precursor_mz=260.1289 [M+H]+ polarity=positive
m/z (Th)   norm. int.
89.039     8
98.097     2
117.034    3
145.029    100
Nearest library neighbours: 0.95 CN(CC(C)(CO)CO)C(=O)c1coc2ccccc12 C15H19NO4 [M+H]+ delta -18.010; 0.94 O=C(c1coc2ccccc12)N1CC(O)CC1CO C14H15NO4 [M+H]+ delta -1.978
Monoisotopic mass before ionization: 259.1208
What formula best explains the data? C15H17NO3
Write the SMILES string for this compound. C(O)C1(C)CCCN1C(=O)c1coc2ccccc12
Instrument: Bruker timsTOF Pro 2
CE: 40 eV
Collision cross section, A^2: 158.7
